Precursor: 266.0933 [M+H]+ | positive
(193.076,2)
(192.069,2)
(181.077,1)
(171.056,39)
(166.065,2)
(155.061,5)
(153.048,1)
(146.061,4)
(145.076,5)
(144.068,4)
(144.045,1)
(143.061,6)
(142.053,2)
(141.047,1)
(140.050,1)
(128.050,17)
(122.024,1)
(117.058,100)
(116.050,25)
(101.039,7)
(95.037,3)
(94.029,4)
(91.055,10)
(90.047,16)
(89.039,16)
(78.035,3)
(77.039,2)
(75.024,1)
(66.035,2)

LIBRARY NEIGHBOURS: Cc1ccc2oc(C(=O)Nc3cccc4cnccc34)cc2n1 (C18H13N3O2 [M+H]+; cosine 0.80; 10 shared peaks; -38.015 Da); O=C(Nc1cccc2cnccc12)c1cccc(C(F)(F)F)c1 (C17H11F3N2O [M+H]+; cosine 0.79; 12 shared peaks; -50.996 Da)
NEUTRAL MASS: 265.0851
FORMULA: C15H11N3O2
FRAGMENTS: 171.056 C10H7N2O+; 155.061 C10H7N2+; 145.076 C9H9N2+; 144.068 C9H8N2+; 143.061 C9H7N2+; 128.050 C9H6N+; 94.029 C5H4NO+
SMILES: c1ccc2cc(NC(=O)c3cc[nH]c(=O)c3)cnc2c1
INSTRUMENT: Bruker timsTOF Pro 2
COLLISION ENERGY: 60 eV
